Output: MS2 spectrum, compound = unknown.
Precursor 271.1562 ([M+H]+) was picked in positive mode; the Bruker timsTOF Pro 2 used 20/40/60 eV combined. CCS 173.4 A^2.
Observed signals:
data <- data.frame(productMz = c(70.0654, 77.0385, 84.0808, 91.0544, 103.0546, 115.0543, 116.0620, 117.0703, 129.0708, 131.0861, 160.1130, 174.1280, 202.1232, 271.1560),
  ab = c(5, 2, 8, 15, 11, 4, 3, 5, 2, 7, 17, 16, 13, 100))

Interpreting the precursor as [M+H]+ gives M = 271.1562 - 1.0073, i.e. 270.1489 Da.
Elemental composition C15H18N4O (+3.2 ppm, RDBE 9), picked from 16 formulas within 10 ppm.
With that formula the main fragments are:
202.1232 C13H16NO+, loss of C2H3N3
174.1280 C12H16N+, loss of C3H3N3O
160.1130 C11H14N+, loss of C4H5N3O
103.0546 C8H7+, loss of C7H12N4O
91.0544 C7H7+, loss of C8H12N4O; benzyl/tropylium
Proposed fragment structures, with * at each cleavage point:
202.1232 *CC(=O)N1CCC(c2ccccc2)CC1
160.1130 *N1CCC(c2ccccc2)CC1
91.0544 *C(*)c1ccccc1
The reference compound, C(=O)(Cn1cncn1)N1CCC(c2ccccc2)CC1, has the formula C15H18N4O.
